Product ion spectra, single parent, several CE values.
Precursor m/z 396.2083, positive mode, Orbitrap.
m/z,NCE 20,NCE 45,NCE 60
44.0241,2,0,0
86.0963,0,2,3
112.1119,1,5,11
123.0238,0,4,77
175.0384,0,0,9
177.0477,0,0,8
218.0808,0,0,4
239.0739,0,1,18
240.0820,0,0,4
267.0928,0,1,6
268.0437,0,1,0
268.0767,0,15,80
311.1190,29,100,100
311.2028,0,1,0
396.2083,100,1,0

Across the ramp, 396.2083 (C23H27FN3O2+) is the base peak at the low end and 311.1190 (C18H16FN2O2+) at the high end.
Question: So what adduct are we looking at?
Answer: [M+H]+
Question: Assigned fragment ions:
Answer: 311.1190 C18H16FN2O2+; 268.0767 C16H11FNO2+; 239.0739 C15H10FNO+; 123.0238 C7H4FO+; 112.1119 C7H14N+
Question: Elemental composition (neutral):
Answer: C23H26FN3O2
Question: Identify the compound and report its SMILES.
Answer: O=C(NCCN1CCCCC1)c1ccc2c(c1)N(C(=O)c1ccc(F)cc1)CC2
